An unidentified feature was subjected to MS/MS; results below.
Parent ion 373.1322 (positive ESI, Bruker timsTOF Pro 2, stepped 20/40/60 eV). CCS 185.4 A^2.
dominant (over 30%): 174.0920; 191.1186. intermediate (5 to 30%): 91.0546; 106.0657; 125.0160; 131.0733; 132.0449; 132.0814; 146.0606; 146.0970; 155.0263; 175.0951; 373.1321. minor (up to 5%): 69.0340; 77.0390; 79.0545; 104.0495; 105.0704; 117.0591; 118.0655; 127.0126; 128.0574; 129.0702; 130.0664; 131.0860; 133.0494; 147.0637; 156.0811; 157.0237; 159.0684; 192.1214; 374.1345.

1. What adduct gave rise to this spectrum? [M+H]+
2. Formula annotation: C20H21ClN2O3
3. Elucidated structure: COc1ccc(Cl)cc1CC(=O)NCc1cccc(NC(=O)C2CC2)c1
